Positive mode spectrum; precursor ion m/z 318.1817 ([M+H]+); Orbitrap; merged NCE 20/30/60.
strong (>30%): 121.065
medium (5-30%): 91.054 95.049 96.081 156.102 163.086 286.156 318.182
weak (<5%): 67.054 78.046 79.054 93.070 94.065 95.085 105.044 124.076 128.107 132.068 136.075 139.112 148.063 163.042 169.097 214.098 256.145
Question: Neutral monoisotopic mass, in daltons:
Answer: 317.1739
Question: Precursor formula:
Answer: C17H24N3O3+
Question: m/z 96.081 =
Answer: C6H10N+
Question: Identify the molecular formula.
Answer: C17H23N3O3
Question: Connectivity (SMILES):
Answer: COCC1(c2nc(Cc3ccc(OC)cc3)no2)CCNCC1
